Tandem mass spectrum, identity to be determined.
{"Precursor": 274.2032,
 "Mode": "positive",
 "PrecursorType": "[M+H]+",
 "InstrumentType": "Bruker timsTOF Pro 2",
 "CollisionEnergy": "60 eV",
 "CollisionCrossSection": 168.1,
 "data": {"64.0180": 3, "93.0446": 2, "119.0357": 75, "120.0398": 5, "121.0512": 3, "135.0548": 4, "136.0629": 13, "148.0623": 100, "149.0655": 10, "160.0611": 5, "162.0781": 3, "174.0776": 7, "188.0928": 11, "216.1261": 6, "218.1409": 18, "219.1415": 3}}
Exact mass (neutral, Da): 273.1953. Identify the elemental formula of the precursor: C15H24N5+. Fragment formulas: 218.1409 C11H16N5+; 148.0623 C6H6N5+; 119.0357 C5H3N4+. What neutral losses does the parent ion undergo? C4H8 (butene) to 218.1409. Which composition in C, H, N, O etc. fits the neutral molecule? C15H23N5. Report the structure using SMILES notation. CC1CCN(c2ncnc3c2cnn3C(C)(C)C)CC1.
